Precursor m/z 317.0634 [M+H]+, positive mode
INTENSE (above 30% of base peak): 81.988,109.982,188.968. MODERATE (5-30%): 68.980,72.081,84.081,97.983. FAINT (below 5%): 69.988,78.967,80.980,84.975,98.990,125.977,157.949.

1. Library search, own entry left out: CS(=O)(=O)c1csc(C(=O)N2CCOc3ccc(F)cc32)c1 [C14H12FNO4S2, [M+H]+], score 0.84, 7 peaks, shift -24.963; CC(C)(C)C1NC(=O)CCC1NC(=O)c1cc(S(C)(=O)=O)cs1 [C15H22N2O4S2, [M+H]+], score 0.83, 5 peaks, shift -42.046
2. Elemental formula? C12H16N2O4S2
3. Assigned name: 5-methanesulfonyl-N-[2-oxo-2-(pyrrolidin-1-yl)ethyl]thiophene-3-carboxamide
4. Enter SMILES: CS(=O)(=O)c1cc(C(=O)NCC(=O)N2CCCC2)cs1
5. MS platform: Bruker timsTOF Pro 2
6. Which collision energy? 60 eV
7. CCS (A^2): 178.7
